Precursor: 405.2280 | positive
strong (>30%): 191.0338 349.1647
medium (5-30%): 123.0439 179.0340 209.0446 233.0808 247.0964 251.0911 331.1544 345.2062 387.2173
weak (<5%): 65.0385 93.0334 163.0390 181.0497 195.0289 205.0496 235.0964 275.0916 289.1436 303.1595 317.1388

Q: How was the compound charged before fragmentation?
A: [M+H]+
Q: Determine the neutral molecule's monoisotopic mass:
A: 404.2199
Q: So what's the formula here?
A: C23H32O6
Q: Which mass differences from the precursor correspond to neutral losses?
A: H2O (water) to 387.2173, C4H8 (butene) to 349.1647, C2H4O2 (acetic acid) to 345.2062
Q: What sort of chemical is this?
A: Benzopyrans / 1-benzopyrans
Q: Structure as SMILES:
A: CCCC(CC(=O)O)c1c(OC)c(CC=C(C)C)c(O)c2c1OC(C)C(C)C2=O
Q: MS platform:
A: Orbitrap ID-X
Q: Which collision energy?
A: NCE 15/20/60 merged
